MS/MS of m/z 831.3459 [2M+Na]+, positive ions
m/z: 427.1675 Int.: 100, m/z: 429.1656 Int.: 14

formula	C21H26ClFN4O
precursor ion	C42H52Cl2F2N8NaO2+
rdbe	10
instrument	Bruker timsTOF Pro 2
collision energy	40 eV
ccs	278.2
